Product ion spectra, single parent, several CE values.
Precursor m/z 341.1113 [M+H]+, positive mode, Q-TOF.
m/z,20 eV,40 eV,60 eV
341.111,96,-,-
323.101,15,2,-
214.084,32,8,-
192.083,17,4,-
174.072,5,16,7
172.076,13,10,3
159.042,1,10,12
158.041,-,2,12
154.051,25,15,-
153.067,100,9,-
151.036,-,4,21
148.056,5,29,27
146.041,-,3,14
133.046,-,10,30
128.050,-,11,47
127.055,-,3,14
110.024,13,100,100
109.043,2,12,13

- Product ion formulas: 323.101 C16H14F3N2O2+; 214.084 C11H11F3N+; 172.076 C11H10NO+; 159.042 C8H6F3+; 154.051 C7H8NO3+; 151.036 C9H5F2+; 127.055 C10H7+
- State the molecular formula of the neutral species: C16H15F3N2O3
- What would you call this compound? 4-(5-methyl-1,2-oxazole-3-carbonyl)-2-[2-(trifluoromethyl)phenyl]morpholine
- Resolved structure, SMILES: Cc1cc(C(=O)N2CCOC(c3ccccc3C(F)(F)F)C2)no1
